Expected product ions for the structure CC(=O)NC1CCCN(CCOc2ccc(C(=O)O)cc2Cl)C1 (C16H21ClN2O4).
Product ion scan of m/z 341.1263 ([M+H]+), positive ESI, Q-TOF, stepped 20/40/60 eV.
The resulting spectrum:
high (>30%): m/z 341.127 [C16H22ClN2O4+],282.089 [C14H17ClNO3+],84.081 [C5H10N+]
mid (5-30%): m/z 126.092 [C7H12NO+],83.073 [C5H9N+],169.134 [C9H17N2O+],111.104 [C7H13N+]
Ion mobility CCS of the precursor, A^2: 179.5
